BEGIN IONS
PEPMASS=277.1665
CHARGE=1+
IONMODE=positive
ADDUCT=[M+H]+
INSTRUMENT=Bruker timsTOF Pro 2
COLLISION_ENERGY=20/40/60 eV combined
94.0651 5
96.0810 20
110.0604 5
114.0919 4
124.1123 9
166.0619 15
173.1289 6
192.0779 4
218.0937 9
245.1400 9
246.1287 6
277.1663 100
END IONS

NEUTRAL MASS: 276.1586
PRECURSOR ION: C14H21N4O2+
FRAGMENTS: 245.1400 C13H17N4O+; 218.0937 C11H12N3O2+; 192.0779 C9H10N3O2+; 166.0619 C7H8N3O2+; 124.1123 C8H14N+; 96.0810 C6H10N+; 94.0651 C6H8N+
FORMULA: C14H20N4O2
RDBE: 7
GROUPS: ester, methoxy, tertiary amine, aniline nitrogen, piperidine, pyrrolidine, pyrimidine
SMILES: COC(=O)c1cnc(N2CCC3CCN(C)CC32)nc1
